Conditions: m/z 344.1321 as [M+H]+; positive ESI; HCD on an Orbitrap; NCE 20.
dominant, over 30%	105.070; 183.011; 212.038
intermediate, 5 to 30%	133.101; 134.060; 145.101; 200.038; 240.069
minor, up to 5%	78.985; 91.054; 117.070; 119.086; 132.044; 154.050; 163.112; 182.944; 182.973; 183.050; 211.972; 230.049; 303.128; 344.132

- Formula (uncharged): C19H21NO3S
- Top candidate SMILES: CC1(C)CN(C(=O)c2ccc(S(C)(=O)=O)cc2)C1c1ccccc1
